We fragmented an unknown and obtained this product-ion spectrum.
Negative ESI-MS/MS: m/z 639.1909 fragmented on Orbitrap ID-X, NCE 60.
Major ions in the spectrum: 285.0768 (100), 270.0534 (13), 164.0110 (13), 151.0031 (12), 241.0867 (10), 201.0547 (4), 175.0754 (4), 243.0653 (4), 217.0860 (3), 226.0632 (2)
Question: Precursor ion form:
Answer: [M+HCOO]-
Question: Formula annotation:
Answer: C28H34O14
Question: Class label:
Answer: Phenylpropanoids and polyketides / Flavonoids
Question: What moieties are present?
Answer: ketone, phenol, alcohol, methoxy, glycoside, benzene ring
Question: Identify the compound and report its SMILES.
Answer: COc1ccc(C2CC(=O)c3c(O)cc(OC4OC(CO)C(O)C(O)C4OC4OC(C)C(O)C(O)C4O)cc3O2)cc1
Question: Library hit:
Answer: Poncirin
